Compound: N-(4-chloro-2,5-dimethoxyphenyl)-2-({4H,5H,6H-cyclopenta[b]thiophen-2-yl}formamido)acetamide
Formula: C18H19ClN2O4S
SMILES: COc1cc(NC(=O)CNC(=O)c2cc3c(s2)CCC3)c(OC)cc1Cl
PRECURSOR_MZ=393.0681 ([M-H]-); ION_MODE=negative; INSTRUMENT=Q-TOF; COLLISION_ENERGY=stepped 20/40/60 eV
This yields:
393.0684 (1000) [C18H18ClN2O4S-]
155.9859 (368)
269.0339 (329) [C11H10ClN2O4-]
206.0282 (314) [C10H8NO2S-]
171.0096 (290)
182.9733 (238)
123.0277 (131) [C7H7S-]
197.9964 (123) [C8H5ClNO3-]
186.0325 (100) [C8H9ClNO2-]
135.0269 (49) [C8H7S-]
241.0375 (49) [C10H10ClN2O3-]
254.0100 (49)
